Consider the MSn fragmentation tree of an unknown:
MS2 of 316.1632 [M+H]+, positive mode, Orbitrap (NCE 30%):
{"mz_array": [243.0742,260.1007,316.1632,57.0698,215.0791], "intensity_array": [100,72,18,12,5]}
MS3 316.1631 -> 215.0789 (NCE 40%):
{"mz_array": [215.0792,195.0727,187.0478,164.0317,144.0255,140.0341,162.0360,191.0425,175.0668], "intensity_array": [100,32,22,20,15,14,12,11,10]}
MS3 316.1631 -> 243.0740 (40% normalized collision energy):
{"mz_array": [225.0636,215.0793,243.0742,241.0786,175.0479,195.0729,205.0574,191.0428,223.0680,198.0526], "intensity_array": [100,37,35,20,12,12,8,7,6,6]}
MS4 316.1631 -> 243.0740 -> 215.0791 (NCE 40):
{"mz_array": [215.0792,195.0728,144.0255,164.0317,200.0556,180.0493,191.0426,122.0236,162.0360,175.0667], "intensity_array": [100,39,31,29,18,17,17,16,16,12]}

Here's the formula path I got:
C15H21F3N3O+ -(C5H11NO)-> C10H10F3N2+
C15H21F3N3O+ -(C4H11N)-> C11H10F3N2O+ -(CO)-> C10H10F3N2+
Molecular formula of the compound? C15H20F3N3O. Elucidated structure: N(C(=O)C1CCN(c2cccc(C(F)(F)F)n2)C1)C(C)(C)C.
